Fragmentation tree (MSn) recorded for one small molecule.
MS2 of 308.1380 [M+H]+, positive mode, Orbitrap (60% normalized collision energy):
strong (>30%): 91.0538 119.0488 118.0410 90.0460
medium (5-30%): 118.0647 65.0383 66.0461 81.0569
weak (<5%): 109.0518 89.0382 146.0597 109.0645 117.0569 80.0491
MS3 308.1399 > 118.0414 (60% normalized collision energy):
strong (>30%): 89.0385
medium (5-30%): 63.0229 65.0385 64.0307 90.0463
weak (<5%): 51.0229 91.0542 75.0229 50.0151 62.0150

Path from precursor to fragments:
C18H18N3O2+ -(C10H12N3O)-> C8H6O+
{"formula": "C18H17N3O2", "smiles": "Cc1ccc(OCc2cccc(C(=O)N3CC(C#N)C3)c2)cn1"}
